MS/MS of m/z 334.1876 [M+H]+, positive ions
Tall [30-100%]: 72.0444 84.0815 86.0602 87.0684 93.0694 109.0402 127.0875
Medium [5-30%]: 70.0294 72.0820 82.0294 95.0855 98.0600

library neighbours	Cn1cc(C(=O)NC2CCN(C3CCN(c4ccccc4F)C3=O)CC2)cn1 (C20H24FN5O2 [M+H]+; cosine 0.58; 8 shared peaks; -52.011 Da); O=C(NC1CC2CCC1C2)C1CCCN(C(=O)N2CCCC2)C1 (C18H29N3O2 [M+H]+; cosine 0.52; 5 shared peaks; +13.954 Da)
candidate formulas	C8H25ClFN9O2 (-0.2 ppm), C16H23N5O3 (+0.7 ppm), C10H25F2N5O5 (-6.2 ppm), C13H27N5O3S (-9.4 ppm); 21 CHNOPSFCl formulas within 10 ppm
formula	C16H23N5O3
groups	amide; tertiary amine
smiles	CC(C)C(NC(=O)c1cc(CN(C)C)on1)c1nc(C2CC2)no1
instrument	Bruker timsTOF Pro 2
collision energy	60 eV
ccs	182.1
